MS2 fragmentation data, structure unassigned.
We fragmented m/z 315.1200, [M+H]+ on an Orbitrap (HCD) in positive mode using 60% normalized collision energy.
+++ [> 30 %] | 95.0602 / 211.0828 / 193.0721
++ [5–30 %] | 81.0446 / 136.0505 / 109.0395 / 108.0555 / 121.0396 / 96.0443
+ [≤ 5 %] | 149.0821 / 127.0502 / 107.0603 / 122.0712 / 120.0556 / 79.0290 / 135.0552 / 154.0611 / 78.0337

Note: [M+H]+ assumed; M = 315.1200 - 1.0073 = 314.1127 Da.
For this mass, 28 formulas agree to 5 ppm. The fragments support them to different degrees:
C14H14N6O3 0.0 ppm, 100%
C14H22N2O2S2 +1.4 ppm, 89%
C9H17F3N6OS -3.0 ppm, 88%
C11H15FN6O4 -3.7 ppm, 100%
Parsimony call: C14H14N6O3 (0.0 ppm, RDBE 11) beats C11H15FN6O4, which covers the fragments equally but needs more heteroatom kinds.
Fragment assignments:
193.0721 C8H9N4O2+, loss of C6H6N2O
149.0821 C7H9N4+, loss of C7H6N2O3
121.0396 C6H5N2O+, loss of C8H10N4O2
95.0602 C5H7N2+, loss of C9H8N4O3
Candidate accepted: Cn1c(=O)c2c(ncn2CC(=O)Nc2ccncc2)n(C)c1=O, C14H14N6O3.
